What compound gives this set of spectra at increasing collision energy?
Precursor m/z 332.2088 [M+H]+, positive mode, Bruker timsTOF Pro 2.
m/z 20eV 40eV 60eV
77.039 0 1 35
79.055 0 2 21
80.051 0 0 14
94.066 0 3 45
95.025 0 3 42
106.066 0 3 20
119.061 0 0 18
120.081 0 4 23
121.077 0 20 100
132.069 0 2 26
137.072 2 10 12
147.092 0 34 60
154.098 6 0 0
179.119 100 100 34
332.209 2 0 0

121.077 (C7H9N2+) becomes the base peak at high energy, while 179.119 (C10H15N2O+) holds that role at low energy.
Give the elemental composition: C17H25N5O2. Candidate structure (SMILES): COCCn1cc2c(n1)C(NC(=O)c1cn(C(C)C)cn1)CCC2.
